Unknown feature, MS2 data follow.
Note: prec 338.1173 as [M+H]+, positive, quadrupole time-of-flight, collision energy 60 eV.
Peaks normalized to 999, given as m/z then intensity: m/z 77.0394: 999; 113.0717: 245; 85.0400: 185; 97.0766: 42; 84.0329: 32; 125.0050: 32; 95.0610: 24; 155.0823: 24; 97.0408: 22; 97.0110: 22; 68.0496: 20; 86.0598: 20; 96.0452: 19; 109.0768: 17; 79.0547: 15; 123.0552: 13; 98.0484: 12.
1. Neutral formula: C15H19N3O4S
2. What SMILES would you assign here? C1C(O)C(Oc2cnn(CC)c2)CN1S(=O)(=O)c1ccccc1
